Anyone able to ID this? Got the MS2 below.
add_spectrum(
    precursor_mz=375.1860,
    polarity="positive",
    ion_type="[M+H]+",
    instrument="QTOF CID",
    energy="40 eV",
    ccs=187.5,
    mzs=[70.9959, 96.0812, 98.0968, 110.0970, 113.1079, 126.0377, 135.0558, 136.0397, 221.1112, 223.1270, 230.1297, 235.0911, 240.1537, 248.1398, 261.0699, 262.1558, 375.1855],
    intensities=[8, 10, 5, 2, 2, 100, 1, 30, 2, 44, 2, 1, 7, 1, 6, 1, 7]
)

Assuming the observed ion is [M+H]+, M is 375.1860 - 1.0073 = 374.1787 Da.
Mass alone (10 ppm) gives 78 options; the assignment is C19H26N4O2S, error +2.9 ppm, RDBE 9.
How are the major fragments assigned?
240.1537 C12H22N3S+, loss of C7H5NO2
223.1270 C12H19N2S+, loss of C7H8N2O2
136.0397 C7H6NO2+, loss of C12H21N3S
126.0377 C6H8NS+, loss of C13H19N3O2
98.0968 C6H12N+, loss of C13H15N3O2S
96.0812 C6H10N+, loss of C13H17N3O2S
Name: N-({1-[(2-ethyl-1,3-thiazol-4-yl)methyl]piperidin-4-yl}methyl)-2-hydroxy-4-methylpyridine-3-carboxamide; Formula: C19H26N4O2S; SMILES: CCc1nc(CN2CCC(CNC(=O)c3c(C)ccnc3O)CC2)cs1
